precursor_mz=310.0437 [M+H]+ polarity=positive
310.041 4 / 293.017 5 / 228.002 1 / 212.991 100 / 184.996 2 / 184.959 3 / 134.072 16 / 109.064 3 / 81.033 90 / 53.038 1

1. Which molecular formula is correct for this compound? C14H16BrNO2
2. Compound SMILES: CCOc1ccc(Br)cc1CNCc1ccco1
3. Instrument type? Orbitrap ID-X
4. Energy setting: NCE 20%
